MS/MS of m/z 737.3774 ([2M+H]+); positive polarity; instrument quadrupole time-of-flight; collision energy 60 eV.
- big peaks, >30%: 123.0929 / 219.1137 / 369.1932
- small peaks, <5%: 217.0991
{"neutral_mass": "368.1848", "formula": "C20H24N4O3", "smiles": "Cc1n[nH]c(C)c1C(C)C(=O)N1CCc2c(cccc2N2CCOC2=O)C1"}
